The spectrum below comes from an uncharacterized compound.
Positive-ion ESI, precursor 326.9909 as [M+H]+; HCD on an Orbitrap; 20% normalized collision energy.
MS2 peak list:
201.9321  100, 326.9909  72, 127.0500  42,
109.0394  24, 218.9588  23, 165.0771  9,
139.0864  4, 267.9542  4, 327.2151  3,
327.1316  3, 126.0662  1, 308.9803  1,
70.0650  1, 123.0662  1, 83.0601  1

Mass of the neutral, [M+H]+ basis: 326.9909 - 1.0073 = 325.9836 Da
Elemental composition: C11H11BrN4OS, -0.2 ppm, RDBE 8.
Peak-by-peak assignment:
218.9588 C6H8BrN2S+, loss of C5H4N2O
201.9321 C6H5BrNS+, loss of C5H7N3O
165.0771 C7H9N4O+, loss of C4H3BrS
109.0394 C5H5N2O+, loss of C6H7BrN2S
Interpreted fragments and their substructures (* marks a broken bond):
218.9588 *NN=C(C)c1ccc(Br)s1
201.9321 *N=C(C)c1ccc(Br)s1
165.0771 *C(C)=NNC(=O)c1cc(C)[nH]n1
109.0394 *C(=O)c1cc(C)[nH]n1
So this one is N'-[1-(5-bromo-2-thienyl)ethylidene]-3-methyl-1H-pyrazole-5-carbohydrazide, C11H11BrN4OS, with SMILES CC(=NNC(=O)c1cc(C)[nH]n1)c1ccc(Br)s1.
Why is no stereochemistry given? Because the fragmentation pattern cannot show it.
